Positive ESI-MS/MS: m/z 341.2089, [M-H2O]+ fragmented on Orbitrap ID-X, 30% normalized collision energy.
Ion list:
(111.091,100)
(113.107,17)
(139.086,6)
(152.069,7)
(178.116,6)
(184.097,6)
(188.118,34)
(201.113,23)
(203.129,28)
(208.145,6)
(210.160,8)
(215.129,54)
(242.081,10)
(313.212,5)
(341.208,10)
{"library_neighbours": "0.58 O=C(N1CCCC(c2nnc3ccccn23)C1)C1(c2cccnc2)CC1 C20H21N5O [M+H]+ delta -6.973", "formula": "C20H29N3O3", "fragments": "215.129 C14H17NO+; 201.113 C13H15NO+; 188.118 C11H14N3+", "groups": "carbamate, benzene ring, pyrazole", "smiles": "CC(Cc1cccc2c1cnn2C1CCCCO1)NC(=O)OC(C)(C)C"}
